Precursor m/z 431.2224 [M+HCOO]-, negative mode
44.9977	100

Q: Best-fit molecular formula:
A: C19H34N2O4S
Q: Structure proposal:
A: CC(C)(C)CCC1(O)CC(C(=O)N2CCOC3(CCS(=N)(=O)CC3)C2)C1
Q: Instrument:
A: Orbitrap ID-X
Q: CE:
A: NCE 20%
